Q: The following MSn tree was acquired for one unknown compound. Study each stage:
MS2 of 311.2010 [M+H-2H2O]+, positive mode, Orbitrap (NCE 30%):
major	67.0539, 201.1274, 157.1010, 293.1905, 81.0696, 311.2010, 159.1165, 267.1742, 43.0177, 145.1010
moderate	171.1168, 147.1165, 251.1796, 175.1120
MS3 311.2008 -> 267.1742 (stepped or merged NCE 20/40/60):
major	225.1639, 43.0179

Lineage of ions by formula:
C21H27O2+ -(C2H4O)-> C19H23O+
Which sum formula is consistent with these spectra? C21H30O4. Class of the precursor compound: Lipids and lipid-like molecules > Steroids and steroid derivatives > Oxosteroids. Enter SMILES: CC(=O)C1=CCC2C3CC=C4CC(O)CC(O)C4(C)C3C(O)CC12C.
